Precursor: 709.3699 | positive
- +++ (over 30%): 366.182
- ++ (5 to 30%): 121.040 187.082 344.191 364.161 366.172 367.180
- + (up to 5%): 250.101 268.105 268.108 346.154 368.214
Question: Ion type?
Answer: [2M+Na]+
Question: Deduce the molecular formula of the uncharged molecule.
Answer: C19H25N3O3
Question: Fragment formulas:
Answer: 268.108 C15H14N3O2+
Question: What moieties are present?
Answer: amide, alcohol, benzene ring, pyrazole
Question: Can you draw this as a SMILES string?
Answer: Cn1c(CNC(=O)CC2(O)CCCCC2)cc(=O)n1-c1ccccc1
Question: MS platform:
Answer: Bruker timsTOF Pro 2
Question: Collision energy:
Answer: 60 eV
Question: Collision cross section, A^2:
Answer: 252.1
